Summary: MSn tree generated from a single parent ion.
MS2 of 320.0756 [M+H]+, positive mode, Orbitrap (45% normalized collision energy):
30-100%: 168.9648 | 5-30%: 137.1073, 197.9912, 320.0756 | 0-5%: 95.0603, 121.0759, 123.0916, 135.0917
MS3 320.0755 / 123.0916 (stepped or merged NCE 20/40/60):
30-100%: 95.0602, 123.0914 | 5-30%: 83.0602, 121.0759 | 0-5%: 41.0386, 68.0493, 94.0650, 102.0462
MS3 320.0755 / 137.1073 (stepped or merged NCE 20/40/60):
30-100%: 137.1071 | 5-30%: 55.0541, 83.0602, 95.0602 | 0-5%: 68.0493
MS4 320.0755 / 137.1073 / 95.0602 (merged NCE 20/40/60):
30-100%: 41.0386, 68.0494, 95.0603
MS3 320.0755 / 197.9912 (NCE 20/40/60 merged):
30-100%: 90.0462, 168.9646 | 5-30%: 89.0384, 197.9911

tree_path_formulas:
C15H19BrN3+, minus C8H8BrN gives C7H11N2+
C15H19BrN3+, minus C7H6BrN gives C8H13N2+, minus C3H6 gives C5H7N2+
C15H19BrN3+, minus C7H10N2 gives C8H9BrN+
Q: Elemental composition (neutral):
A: C15H18BrN3
Q: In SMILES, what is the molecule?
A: Cc1cnn(CC2CN(Cc3cccc(Br)c3)C2)c1
